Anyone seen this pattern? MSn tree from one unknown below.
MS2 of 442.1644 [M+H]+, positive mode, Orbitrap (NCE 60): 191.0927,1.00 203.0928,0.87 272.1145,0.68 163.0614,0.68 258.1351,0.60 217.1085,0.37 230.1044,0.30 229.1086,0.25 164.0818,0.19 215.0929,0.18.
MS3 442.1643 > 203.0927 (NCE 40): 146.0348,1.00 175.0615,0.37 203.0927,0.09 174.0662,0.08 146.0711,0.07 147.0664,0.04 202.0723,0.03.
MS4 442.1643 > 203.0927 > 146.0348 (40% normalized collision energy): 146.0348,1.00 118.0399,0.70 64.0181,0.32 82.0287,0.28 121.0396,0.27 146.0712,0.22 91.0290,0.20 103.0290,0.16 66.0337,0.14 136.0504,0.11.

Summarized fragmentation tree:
C22H25ClN5O3+ -(C12H14ClNO2)-> C10H11N4O+ -(C3H7N)-> C7H4N3O+
Formula	C22H24ClN5O3
Name	2-{4-[2-(4-CHLORO-2-METHYLPHENOXY)ACETYL]PIPERAZIN-1-YL}-4-ETHYL-3H,4H-PYRIDO[3,4-B]PYRAZIN-3-ONE
Smiles	c1(OCC(=O)N2CCN(c3nc4ccncc4n(CC)c3=O)CC2)ccc(Cl)cc1C
